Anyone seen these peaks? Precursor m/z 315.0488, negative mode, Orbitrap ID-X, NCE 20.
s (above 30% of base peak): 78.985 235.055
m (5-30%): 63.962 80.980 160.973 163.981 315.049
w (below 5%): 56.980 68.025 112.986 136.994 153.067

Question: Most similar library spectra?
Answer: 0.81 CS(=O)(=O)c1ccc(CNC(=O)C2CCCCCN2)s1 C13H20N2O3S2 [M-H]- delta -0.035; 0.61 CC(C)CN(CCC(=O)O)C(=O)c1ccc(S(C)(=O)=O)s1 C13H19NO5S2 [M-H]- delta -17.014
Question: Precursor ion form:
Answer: [M-H]-
Question: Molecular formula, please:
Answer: C12H16N2O4S2
Question: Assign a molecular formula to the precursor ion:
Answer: C12H15N2O4S2-
Question: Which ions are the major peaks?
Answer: 235.055 C11H11N2O2S-, 80.980 C4HS-, 78.985 CH3O2S-
Question: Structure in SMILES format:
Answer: CS(=O)(=O)c1cc(C(=O)NCC(=O)N2CCCC2)cs1
